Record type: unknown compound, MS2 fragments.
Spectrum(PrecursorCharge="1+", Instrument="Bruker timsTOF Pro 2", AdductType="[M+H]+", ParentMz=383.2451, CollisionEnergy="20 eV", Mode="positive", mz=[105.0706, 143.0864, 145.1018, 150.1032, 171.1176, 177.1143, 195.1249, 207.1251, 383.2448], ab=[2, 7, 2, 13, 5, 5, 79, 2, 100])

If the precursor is [M+H]+, then M = 383.2451 - 1.0073 = 382.2378 Da.
43 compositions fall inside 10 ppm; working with C22H30N4O2 (+2.5 ppm; RDBE 10).
Can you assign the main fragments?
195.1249 C9H15N4O+, loss of C13H16O
177.1143 C9H13N4+, loss of C13H18O2
171.1176 C13H15+, loss of C9H16N4O2
150.1032 C8H12N3+, loss of C14H19NO2
143.0864 C11H11+, loss of C11H20N4O2
Annotation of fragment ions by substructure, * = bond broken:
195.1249 *NC1CCCN(c2cnn(C)c2)C1=O
The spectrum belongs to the C22H30N4O2 compound Cc1ccccc1C1(CNC2CCCN(c3cnn(C)c3)C2=O)CCOCC1.
